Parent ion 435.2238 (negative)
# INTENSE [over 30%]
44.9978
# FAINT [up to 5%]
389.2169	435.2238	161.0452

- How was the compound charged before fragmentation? [M+HCOO]-
- Molecular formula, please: C19H34O8
- Label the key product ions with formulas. 44.9978 CHO2-
- npclassifier: Terpenoids / Apocarotenoids / Megastigmanes
- Report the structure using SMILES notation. CC(C=CC1(O)C(C)CC(O)CC1(C)C)OC1OC(CO)C(O)C(O)C1O
- Common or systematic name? (3S,5R,6S,7E,9x)-7-Megastigmene-3,6,9-triol 9-glucoside
- Detected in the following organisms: Sedum sarmentosum, Alangium premnifolium and 4 more
- MS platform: Orbitrap ID-X
- Energy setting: 20% (normalized)
